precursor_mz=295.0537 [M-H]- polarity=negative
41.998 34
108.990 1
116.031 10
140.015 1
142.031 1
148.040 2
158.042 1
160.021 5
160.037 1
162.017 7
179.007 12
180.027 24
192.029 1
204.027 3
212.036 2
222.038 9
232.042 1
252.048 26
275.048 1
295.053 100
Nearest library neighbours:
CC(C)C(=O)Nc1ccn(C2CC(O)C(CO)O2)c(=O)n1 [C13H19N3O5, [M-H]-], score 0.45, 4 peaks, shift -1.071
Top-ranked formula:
C10H11F3N2O5
Marker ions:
41.998 = cyanate
Sum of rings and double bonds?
5
What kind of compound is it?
Pyrimidine 2-deoxyribonucleosides
Annotation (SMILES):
O=c1[nH]c(=O)n(C2CC(O)C(CO)O2)cc1C(F)(F)F
Name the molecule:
Trifluridine
MS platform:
Orbitrap ID-X
Energy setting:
NCE 20
